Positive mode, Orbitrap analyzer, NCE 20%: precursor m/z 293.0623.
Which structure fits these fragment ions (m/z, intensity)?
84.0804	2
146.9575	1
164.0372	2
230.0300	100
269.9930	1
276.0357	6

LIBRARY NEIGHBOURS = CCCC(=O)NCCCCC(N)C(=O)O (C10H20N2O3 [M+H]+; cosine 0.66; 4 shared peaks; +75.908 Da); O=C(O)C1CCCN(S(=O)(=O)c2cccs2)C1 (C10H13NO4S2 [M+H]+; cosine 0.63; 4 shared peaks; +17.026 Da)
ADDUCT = [M+NH4]+
NEUTRAL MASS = 275.0286
CANDIDATE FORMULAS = C7H9ClF3N3O3 (+0.1 ppm), C10H13NO4S2 (-0.5 ppm), C10H5N5O5 (-2.2 ppm), C10H8ClF2N3O2 (+4.2 ppm); 20 CHNOPSFCl formulas within 5 ppm
FORMULA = C10H13NO4S2
RDBE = 5
GROUPS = carboxylic acid; sulfonamide; piperidine; thiophene
SMILES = O=C(O)C1CCCCN1S(=O)(=O)c1cccs1
